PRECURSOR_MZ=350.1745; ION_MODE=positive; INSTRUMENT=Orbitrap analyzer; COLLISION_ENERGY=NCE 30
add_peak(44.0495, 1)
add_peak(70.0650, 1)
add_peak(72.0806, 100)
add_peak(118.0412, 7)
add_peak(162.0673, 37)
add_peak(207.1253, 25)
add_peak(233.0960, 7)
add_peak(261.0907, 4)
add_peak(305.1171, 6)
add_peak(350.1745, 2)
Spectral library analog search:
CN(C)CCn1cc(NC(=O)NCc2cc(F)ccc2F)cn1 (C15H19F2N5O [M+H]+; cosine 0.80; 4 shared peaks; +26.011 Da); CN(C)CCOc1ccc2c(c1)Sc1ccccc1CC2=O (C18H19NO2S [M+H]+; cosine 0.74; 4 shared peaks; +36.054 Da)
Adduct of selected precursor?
[M+H]+
Candidate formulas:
C10H23F4N7S (+0.1 ppm), C14H27N3O5S (+0.2 ppm), C22H23NO3 (-1.6 ppm), C16H28ClNO5 (+4.6 ppm); 24 CHNOPSFCl formulas within 5 ppm
Which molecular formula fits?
C22H23NO3
Main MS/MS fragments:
305.1171 C20H17O3+, 261.0907 C18H13O2+, 233.0960 C17H13O+, 207.1253 C12H17NO2+, 162.0673 C10H10O2+, 118.0412 C8H6O+, 72.0806 C4H10N+
Neutral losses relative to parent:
C2H7N (dimethylamine or ethylamine) to 305.1171
Substructure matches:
ester, tertiary amine, benzene ring
Substance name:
2-(dimethylamino)ethyl 4-[(1-naphthyloxy)methyl]benzoate
Can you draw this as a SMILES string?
C(=O)(OCCN(C)C)c1ccc(COc2cccc3ccccc23)cc1
